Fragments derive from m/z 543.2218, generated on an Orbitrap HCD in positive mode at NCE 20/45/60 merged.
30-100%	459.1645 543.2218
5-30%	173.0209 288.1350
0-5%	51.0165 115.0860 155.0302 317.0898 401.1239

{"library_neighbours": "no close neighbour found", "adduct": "[M+H]+", "candidate_formulas": "C24H41Cl2FN2O4S (-0.5 ppm), C28H29F3N4O4 (+0.8 ppm), C22H40ClN2O9P (-2.7 ppm); 236 CHNOPSFCl formulas within 5 ppm", "formula": "C28H29F3N4O4", "fragments": "459.1645 C23H22F3N4O3+, 173.0209 C8H4F3O+", "groups": "amide; benzene ring; pyridine; morpholine; trifluoromethyl", "smiles": "Cc1ncc(NC(=O)c2cccc(C(F)(F)F)c2)cc1-c1cnc(OC2CCOCC2)c(N2CCOCC2)c1"}
